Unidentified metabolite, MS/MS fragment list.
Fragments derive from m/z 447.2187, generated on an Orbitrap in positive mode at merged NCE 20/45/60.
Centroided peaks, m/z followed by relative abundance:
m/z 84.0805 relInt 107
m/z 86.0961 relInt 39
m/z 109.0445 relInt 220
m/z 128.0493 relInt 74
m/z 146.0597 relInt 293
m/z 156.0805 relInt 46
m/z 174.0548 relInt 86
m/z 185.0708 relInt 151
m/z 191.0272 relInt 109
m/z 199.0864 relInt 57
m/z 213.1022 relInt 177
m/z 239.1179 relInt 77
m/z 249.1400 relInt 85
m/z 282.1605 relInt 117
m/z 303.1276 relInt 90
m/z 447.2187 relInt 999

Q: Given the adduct [M+H]+, what is the neutral mass? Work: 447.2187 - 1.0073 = 446.2114 Da.
Mass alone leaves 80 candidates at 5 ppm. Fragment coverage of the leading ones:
C16H25F3N10O2 0.0 ppm, 89%
C26H27FN4O2 -0.9 ppm, 94%
C21H28ClFN8 +1.1 ppm, 84%
C17H29F2N8O2P -1.1 ppm, 94%
C27H31N2O2P -2.0 ppm, 76%
Fragment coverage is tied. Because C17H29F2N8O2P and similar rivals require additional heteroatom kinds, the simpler C26H27FN4O2 is chosen (-0.9 ppm; RDBE 15).
Interpretation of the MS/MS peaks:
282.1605 C17H20N3O+, loss of C9H8FNO
249.1400 C14H18FN2O+, loss of C12H10N2O
239.1179 C15H15N2O+, loss of C11H13FN2O
213.1022 C13H13N2O+, loss of C13H15FN2O
185.0708 C11H9N2O+, loss of C15H19FN2O
146.0597 C9H8NO+, loss of C17H20FN3O
128.0493 C9H6N+, loss of C17H22FN3O2
109.0445 C7H6F+, loss of C19H22N4O2; fluorobenzyl
84.0805 C5H10N+, loss of C21H18FN3O2
Bond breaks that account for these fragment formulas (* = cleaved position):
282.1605 *CC(*)N1CCCN(C(=O)c2nccc3ccccc23)CC1
239.1179 *CCCN(CC*)C(=O)c1nccc2ccccc12
128.0493 *c1nccc2ccccc12
109.0445 *Cc1ccc(F)cc1
Name: 1-[(4-FLUOROPHENYL)METHYL]-3-[4-(ISOQUINOLINE-1-CARBONYL)-1,4-DIAZEPAN-1-YL]PYRROLIDIN-2-ONE; Formula: C26H27FN4O2; SMILES: C(c1ccc(F)cc1)N1CCC(N2CCCN(C(=O)c3nccc4ccccc34)CC2)C1=O
